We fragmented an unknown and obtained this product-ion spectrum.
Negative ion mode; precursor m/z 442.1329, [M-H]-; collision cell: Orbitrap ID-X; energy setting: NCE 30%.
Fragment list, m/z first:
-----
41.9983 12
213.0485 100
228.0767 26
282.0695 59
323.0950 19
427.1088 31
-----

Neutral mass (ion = [M-H]-): 442.1329 + 1.0073 = 443.1402 Da.
111 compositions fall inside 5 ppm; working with C24H21N5O2S (-3.2 ppm; RDBE 17).
Breaking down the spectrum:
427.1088 C23H17N5O2S-, loss of a methyl radical (CH3)
228.0767 C12H10N3O2-, loss of C12H10N2S
213.0485 C12H9N2S-, loss of C12H11N3O2
41.9983 CNO-, loss of C23H20N4OS; cyanate
Bond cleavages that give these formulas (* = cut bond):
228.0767 *C(=O)Nc1c(C)n(C)n(-c2ccccc2)c1=O
213.0485 *c1cc2c(C)nn(-c3ccccc3)c2s1
ID: Cc1nn(-c2ccccc2)c2sc(C(=O)Nc3c(C)n(C)n(-c4ccccc4)c3=O)cc12  FORMULA: C24H21N5O2S
